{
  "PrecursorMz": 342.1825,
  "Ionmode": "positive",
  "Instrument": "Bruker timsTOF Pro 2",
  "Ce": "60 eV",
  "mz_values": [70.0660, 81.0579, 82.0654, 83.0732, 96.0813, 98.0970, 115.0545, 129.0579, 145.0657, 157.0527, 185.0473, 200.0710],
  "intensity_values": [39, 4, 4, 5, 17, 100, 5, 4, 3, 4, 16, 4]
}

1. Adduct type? [M+H]+
2. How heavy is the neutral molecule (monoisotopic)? 341.1739
3. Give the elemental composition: C19H23N3O3
4. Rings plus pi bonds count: 10
5. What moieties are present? amide, methoxy, tertiary amine, benzene ring, pyridine, piperidine
6. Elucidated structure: COc1cccc(Oc2ccc(C(=O)NC3CCCN(C)C3)nc2)c1
